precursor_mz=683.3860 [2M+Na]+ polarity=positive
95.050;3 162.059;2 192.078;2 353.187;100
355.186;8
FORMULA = C16H30N2O3S
SMILES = CS(=O)(=O)N1CCCCC1C(=O)NCC1CCCCCCC1
NAME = N-(cyclooctylmethyl)-1-methanesulfonylpiperidine-2-carboxamide
INSTRUMENT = Bruker timsTOF Pro 2
COLLISION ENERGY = 60 eV
CCS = 262.6
